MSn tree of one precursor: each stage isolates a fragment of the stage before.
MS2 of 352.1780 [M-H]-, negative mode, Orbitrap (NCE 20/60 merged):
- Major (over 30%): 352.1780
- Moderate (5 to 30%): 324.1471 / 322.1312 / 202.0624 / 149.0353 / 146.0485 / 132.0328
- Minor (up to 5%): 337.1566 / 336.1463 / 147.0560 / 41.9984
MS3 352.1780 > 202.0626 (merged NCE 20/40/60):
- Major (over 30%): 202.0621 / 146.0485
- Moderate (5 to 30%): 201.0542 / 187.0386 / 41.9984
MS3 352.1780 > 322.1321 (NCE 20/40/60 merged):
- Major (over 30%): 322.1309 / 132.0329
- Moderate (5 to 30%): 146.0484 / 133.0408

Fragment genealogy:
C19H22N5O2- -(C9H14N2)-> C10H8N3O2-
C19H22N5O2- -(C2H6)-> C17H16N5O2-
{"formula": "C19H23N5O2", "smiles": "CCn1cc(C2CCN(C(=O)c3ccc4[nH]c(=O)n(C)c4c3)CC2)cn1"}
